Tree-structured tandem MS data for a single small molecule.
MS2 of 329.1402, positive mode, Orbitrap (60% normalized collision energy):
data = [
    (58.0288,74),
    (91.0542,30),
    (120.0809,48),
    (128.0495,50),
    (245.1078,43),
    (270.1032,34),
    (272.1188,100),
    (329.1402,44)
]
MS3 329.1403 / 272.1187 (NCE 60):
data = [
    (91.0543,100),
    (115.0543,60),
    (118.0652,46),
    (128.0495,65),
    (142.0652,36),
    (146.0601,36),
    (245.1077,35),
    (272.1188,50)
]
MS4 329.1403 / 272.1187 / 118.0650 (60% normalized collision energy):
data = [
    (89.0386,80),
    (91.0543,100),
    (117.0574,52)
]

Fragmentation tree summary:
C20H17N4O+, minus C2H3NO gives C18H14N3+, minus C10H6N2 gives C8H8N+
Question: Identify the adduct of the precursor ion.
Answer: [M+H]+
Question: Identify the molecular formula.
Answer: C20H16N4O
Question: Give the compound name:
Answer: AZ32
Question: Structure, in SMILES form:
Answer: CNC(=O)c1ccc(-c2cnc3cnc(-c4ccccc4)cn23)cc1
